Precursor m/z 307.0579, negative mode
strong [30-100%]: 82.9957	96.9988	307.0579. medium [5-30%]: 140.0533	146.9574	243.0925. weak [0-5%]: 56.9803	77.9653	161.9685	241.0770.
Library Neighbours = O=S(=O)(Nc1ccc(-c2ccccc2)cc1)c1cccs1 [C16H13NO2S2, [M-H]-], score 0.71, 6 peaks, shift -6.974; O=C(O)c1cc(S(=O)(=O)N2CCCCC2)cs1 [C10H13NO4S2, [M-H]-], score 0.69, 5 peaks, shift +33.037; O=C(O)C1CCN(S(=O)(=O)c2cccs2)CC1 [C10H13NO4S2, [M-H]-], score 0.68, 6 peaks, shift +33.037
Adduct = [M-H]-
Formula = C14H16N2O2S2
Precursor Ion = C14H15N2O2S2-
Fragments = 146.9574 C4H3O2S2-; 82.9957 C4H3S-
Smiles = CCCN=C(NS(=O)(=O)c1cccs1)c1ccccc1
Instrument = Orbitrap ID-X, MSn scans merged into one pseudo-MS2
Collision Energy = NCE 20/40/45/60 merged
